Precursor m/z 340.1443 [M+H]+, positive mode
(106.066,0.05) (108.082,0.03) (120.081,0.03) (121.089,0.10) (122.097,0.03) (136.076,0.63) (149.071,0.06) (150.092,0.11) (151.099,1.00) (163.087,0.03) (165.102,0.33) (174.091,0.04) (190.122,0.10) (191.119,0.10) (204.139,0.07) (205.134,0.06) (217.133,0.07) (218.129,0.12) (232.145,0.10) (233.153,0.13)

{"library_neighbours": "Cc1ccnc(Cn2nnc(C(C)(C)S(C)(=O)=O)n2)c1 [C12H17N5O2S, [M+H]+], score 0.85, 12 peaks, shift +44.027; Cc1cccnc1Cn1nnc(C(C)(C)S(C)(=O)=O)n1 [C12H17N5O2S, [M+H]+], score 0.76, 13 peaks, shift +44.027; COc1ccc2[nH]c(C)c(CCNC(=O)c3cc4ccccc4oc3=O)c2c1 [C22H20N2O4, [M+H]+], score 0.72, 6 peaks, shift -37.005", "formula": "C14H21N5O3S", "precursor_ion": "C14H22N5O3S+", "fragments": "150.092 C9H12NO+, 136.076 C8H10NO+, 121.089 C8H11N+", "groups": "sulfone; methoxy; pyridine", "smiles": "O=S(C)(=O)C(C)(C)c1nnn(Cc2ncc(C)c(OC)c2C)n1", "instrument": "Bruker timsTOF Pro 2", "collision_energy": "40 eV", "ccs": "176.6"}
